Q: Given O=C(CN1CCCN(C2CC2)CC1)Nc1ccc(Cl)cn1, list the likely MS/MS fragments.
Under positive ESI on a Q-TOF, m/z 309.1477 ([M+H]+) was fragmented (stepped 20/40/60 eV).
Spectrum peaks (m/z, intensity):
Intense	140.131; 153.139; 169.017; 309.148
Moderate	86.096; 96.081; 98.097; 110.097; 111.092; 141.022; 181.134
